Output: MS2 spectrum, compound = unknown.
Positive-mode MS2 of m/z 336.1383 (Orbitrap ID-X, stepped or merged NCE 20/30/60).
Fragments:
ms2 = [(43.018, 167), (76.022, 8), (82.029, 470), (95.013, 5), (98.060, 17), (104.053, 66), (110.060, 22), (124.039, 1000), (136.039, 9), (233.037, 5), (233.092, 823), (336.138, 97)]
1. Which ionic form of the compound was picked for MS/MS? [M+H]+
2. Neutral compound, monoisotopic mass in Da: 335.1304
3. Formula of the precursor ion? C16H22N3O3S+
4. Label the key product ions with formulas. 233.092 C12H13N2O3+, 124.039 C6H6NO2+, 104.053 C4H10NS+, 82.029 C4H4NO+, 43.018 C2H3O+
5. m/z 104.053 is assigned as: C4H10NS+
6. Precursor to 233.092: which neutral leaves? C4H9NS
7. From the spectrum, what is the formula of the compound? C16H21N3O3S
8. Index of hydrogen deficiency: 8
9. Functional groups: amide; tertiary amine; thioether; furan
10. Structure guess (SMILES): Cc1noc(C)c1C(=O)NCC(c1ccoc1)N1CCSCC1
